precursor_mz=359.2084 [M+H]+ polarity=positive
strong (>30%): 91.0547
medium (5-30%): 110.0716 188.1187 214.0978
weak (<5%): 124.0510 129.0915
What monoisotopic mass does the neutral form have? 358.2005. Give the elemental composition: C19H26N4O3. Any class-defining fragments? 91.0547 = benzyl/tropylium. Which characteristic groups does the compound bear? alcohol; urea; benzene ring; pyrazole. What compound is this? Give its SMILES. Cc1cc(NC(=O)NCC2(CO)CCOCC2)n(Cc2ccccc2)n1. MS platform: Bruker timsTOF Pro 2. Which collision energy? 40 eV. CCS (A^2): 192.9.
